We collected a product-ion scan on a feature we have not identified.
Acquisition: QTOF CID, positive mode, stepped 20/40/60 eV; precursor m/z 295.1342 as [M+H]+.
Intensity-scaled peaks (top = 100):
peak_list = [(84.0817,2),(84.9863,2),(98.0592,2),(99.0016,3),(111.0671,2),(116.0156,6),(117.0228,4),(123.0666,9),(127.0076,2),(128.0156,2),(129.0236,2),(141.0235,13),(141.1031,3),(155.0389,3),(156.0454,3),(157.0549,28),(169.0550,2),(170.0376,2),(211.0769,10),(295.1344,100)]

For [M+H]+ the neutral molecule weighs 295.1342 - 1.0073 = 294.1269.
Elemental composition C12H18N6OS (+2.2 ppm, RDBE 7), picked from 30 formulas within 10 ppm.
Formulas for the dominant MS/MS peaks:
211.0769 C7H11N6S+, loss of C5H8O
157.0549 C5H9N4S+, loss of C7H10N2O
141.0235 C4H5N4S+, loss of C8H14N2O
123.0666 C5H7N4+, loss of C7H12N2OS
117.0228 C2H5N4S+, loss of C10H14N2O
The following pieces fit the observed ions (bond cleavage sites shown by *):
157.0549 *Sc1nnc(N)n1C1CC1
123.0666 *c1nnc(N)n1C1CC1
117.0228 *Sc1nnc(N)n1*
The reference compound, CCCCc1nc(CSc2nnc(N)n2C2CC2)no1, has the formula C12H18N6OS.
